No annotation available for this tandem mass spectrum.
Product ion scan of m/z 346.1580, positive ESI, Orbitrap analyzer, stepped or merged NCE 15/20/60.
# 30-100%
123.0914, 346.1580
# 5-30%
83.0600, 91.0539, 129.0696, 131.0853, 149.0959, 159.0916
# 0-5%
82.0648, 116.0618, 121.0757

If [M+H]+ is correct, the neutral compound is 346.1580 - 1.0073 = 345.1507 Da.
Mass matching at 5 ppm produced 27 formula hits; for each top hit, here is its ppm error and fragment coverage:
C10H19N9O5 -0.6 ppm, 100%
C18H23N3O2S -1.1 ppm, 100%
C13H24ClN7S +1.4 ppm, 100%
C15H21F2N3O4 +2.1 ppm, 100%
Equally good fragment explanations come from C18H23N3O2S and C10H19N9O5. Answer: C18H23N3O2S, with -1.1 ppm error and RDBE 9.
Product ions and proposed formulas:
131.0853 C10H11+, loss of C8H13N3O2S
129.0696 C10H9+, loss of C8H15N3O2S
123.0914 C7H11N2+, loss of C11H13NO2S
91.0539 C7H7+, loss of C11H17N3O2S; benzyl/tropylium
83.0600 C4H7N2+, loss of C14H17NO2S
Fragment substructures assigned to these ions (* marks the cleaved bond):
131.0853 *c1ccc2c(c1)CCCC2
129.0696 *c1ccc2c(c1)CCCC2
83.0600 *n1ccnc1C
Confirmed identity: 2-methyl-1-{[1-(5,6,7,8-tetrahydronaphthalene-2-sulfonyl)azetidin-3-yl]methyl}-1H-imidazole, C18H23N3O2S, Cc1nccn1CC1CN(S(=O)(=O)c2ccc3c(c2)CCCC3)C1
